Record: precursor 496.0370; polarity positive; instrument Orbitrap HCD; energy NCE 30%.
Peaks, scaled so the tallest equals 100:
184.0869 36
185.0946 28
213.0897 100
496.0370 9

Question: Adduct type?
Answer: [M+H]+
Question: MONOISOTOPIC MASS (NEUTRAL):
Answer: 495.0299
Question: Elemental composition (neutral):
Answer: C16H10F9N3O3S
Question: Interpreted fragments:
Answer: 213.0897 C12H11N3O+, 185.0946 C11H11N3+, 184.0869 C11H10N3+
Question: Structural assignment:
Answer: FC(F)(C(F)(F)F)C(F)(F)C(F)(F)S(=O)(=O)OC1=CCc2nnc(C)n2-c2ccccc21
